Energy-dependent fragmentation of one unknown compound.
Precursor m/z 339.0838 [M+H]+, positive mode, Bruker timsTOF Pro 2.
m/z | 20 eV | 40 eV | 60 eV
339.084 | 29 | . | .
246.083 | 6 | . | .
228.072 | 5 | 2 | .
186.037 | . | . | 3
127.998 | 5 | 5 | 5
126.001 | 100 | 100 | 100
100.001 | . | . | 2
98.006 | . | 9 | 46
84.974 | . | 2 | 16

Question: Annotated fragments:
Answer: 126.001 C5H4NOS+; 98.006 C4H4NS+
Question: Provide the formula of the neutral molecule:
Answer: C15H18N2O3S2
Question: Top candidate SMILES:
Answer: CCN(C(=O)c1csc(C)n1)c1ccccc1S(=O)(=O)CC
Question: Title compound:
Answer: N-[2-(ethanesulfonyl)phenyl]-N-ethyl-2-methyl-1,3-thiazole-4-carboxamide
